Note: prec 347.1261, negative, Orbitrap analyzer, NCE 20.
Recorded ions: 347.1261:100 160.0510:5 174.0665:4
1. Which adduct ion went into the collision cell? [M-H]-
2. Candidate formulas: C14H21FN2O7 (+0.3 ppm), C18H16N6O2 (-0.3 ppm), C14H27ClF2O3S (-1.1 ppm); 43 CHNOPSFCl formulas within 5 ppm
3. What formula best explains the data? C18H16N6O2
4. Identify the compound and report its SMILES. Cn1nc(C(=O)N2CCc3nc4cc[nH]n4c(=O)c3C2)c2ccccc21
5. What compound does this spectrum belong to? 7-[(1-methyl-1H-indazol-3-yl)carbonyl]-5,6,7,8-tetrahydropyrazolo[1,5-a]pyrido[4,3-d]pyrimidin-9(1H)-one
